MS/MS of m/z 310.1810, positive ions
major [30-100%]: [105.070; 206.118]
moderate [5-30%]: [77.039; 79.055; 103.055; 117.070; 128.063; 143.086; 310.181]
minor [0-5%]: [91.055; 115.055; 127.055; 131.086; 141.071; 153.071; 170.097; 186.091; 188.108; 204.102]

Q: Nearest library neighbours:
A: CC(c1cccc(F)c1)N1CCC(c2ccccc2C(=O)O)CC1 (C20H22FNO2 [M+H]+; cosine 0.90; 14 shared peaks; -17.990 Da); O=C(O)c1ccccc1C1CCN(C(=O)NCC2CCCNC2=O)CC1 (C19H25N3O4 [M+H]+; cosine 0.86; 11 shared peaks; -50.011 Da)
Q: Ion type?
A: [M+H]+
Q: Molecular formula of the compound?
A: C20H23NO2
Q: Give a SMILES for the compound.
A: CC(c1ccccc1)N1CCC(c2ccccc2C(=O)O)CC1
Q: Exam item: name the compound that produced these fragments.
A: 2-[1-(1-phenylethyl)piperidin-4-yl]benzoic acid
Q: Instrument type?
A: Bruker timsTOF Pro 2
Q: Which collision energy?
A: 20/40/60 eV combined
Q: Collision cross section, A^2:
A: 174.3
